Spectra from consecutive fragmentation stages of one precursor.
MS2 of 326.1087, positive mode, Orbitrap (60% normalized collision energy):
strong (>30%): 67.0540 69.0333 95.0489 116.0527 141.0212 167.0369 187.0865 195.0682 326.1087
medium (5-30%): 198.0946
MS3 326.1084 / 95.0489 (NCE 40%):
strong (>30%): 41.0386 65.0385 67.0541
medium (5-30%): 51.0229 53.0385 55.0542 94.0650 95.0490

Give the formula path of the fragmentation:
C15H21ClN3OS+, minus C9H14ClN3S gives C6H7O+
Adduct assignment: [M+H]+. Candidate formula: C15H20ClN3OS. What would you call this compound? 4-[1-(3-chloropyridin-4-yl)piperidine-3-carbonyl]thiomorpholine. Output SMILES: O=C(C1CCCN(c2ccncc2Cl)C1)N1CCSCC1.
